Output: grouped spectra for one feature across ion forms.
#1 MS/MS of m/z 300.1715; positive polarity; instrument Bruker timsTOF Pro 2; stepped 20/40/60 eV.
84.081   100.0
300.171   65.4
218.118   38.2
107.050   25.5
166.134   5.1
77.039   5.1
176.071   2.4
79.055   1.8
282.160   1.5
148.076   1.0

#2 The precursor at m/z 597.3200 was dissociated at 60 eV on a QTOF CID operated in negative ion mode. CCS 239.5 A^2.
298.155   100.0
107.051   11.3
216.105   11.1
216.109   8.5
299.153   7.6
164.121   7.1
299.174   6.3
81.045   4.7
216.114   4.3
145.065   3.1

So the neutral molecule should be 299.1642 from 300.1715 as [M+H]+, 299.1636 from 597.3200 as [2M-H]-.
- Suggest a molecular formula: C17H21N3O2
- Identify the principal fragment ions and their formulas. from the [M+H]+ precursor, 218.118 C13H16NO2+; 166.134 C9H16N3+; 107.050 C7H7O+; 84.081 C5H10N+; 77.039 C6H5+
- Propose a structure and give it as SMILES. Cc1cnn(C2CCCN(C(=O)Cc3cccc(O)c3)C2)c1
- Name: 2-(3-hydroxyphenyl)-1-[3-(4-methyl-1H-pyrazol-1-yl)piperidin-1-yl]ethan-1-one
